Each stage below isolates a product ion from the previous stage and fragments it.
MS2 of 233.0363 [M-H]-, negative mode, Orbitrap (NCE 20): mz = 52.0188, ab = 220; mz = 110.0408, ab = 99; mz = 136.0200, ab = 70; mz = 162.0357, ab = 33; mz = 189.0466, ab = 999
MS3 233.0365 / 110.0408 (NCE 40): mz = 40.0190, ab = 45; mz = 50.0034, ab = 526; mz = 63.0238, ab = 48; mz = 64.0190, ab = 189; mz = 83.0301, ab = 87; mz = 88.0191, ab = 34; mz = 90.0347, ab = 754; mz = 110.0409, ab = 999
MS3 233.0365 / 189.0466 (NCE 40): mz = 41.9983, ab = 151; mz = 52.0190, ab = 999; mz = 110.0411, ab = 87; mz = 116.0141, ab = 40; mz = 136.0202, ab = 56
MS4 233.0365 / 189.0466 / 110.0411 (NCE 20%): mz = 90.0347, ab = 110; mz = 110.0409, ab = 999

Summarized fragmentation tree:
C11H6FN2O3-, minus CO2 gives C10H6FN2O-
1. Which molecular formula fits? C11H7FN2O3
2. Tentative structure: O=C(O)c1ccc(=O)n(-c2ccc(F)cc2)n1
